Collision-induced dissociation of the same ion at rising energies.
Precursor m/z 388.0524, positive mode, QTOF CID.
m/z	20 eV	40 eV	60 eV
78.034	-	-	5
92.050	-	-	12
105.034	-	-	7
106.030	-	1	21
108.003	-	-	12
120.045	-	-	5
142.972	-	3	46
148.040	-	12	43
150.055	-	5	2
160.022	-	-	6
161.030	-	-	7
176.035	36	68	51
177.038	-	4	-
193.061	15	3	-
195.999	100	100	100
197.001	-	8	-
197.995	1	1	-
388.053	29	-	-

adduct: [M+H]+
fragments: 195.999 C9H7ClNS+, 193.061 C9H9N2O3+, 176.035 C9H6NO3+, 148.040 C8H6NO2+, 106.030 C6H4NO+, 92.050 C6H6N+
formula: C18H14ClN3O3S
smiles: O=C1COc2ccc(C(=O)NCCc3nc4cc(Cl)ccc4s3)cc2N1
